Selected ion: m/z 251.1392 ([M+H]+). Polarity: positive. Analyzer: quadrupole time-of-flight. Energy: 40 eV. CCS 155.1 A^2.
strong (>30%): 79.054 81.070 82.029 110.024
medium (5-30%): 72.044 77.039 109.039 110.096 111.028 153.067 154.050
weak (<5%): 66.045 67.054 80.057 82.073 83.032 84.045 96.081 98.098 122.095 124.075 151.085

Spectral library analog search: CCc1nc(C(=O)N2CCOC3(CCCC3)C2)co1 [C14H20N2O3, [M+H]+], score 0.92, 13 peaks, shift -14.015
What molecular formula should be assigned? C13H18N2O3
Which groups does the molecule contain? amide, morpholine
Please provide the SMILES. Cc1cc(C(=O)N2CCOC3CCCCC32)on1
